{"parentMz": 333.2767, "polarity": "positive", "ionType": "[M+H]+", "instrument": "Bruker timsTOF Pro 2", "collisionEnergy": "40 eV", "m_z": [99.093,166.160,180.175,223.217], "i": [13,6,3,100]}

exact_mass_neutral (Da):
332.2688
Calculated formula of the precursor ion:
C18H33N6+
Peak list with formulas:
223.217 C14H27N2+, 166.160 C11H20N+, 99.093 C5H11N2+
Calculated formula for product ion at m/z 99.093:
C5H11N2+
Molecular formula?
C18H32N6
Structural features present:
tertiary amine, piperazine
Q: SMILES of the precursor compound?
CC(C)C1CCC(N2CCN(Cc3nnnn3C3CC3)CC2)CC1
Any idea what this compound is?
1-[(1-cyclopropyl-1H-1,2,3,4-tetrazol-5-yl)methyl]-4-[4-(propan-2-yl)cyclohexyl]piperazine
